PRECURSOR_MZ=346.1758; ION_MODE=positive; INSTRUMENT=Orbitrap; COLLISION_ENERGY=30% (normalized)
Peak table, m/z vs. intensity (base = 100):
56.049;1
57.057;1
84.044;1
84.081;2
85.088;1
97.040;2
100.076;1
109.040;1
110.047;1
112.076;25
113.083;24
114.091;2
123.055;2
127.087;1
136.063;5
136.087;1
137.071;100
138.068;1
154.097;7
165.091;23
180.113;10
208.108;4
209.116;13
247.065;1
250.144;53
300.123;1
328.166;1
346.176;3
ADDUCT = [M+H]+
FORMULA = C18H23N3O4
SMILES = CCOc1ccc(OC(C)C(=O)NCCCn2ncccc2=O)cc1
